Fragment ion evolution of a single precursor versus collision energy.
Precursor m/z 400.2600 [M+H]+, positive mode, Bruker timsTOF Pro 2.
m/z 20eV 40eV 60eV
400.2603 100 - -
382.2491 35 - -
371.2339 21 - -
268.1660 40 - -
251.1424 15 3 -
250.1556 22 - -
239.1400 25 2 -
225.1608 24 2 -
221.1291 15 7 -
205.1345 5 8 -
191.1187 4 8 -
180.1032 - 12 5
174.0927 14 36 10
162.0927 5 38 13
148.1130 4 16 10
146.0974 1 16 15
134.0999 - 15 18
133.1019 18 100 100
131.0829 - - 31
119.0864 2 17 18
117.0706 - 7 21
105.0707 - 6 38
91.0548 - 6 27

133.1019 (C10H13+) becomes the base peak at high energy, while 400.2603 (C23H34N3O3+) holds that role at low energy.
1. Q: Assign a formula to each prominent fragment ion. 382.2491 C23H32N3O2+; 371.2339 C22H31N2O3+; 268.1660 C13H22N3O3+; 250.1556 C13H20N3O2+; 239.1400 C12H19N2O3+; 225.1608 C12H21N2O2+; 221.1291 C12H17N2O2+; 180.1032 C10H14NO2+
2. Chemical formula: C23H33N3O3
3. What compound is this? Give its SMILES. C1C2(CNC(C)=O)CC1(C(=O)NC(C)c1cc(C)cc(C)c1)C1(CCNCC1)O2
